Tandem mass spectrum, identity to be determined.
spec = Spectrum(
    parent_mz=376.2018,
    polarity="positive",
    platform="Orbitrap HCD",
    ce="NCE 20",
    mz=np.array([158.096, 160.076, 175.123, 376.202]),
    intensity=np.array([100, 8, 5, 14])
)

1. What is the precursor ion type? [M+H]+
2. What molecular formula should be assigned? C23H25N3O2
3. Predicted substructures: amide; methoxy; benzene ring; indole
4. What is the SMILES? c1ccc2c(CCNC(=O)CCn3ccc4cccc(OC)c43)cn(C)c2c1
